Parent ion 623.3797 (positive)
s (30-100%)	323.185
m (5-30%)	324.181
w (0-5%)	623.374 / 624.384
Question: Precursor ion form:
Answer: [2M+Na]+
Question: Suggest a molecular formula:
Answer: C17H24N4O
Question: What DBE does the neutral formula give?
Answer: 8
Question: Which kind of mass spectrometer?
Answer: Bruker timsTOF Pro 2
Question: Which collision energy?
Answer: 20 eV
Question: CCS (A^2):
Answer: 256.1
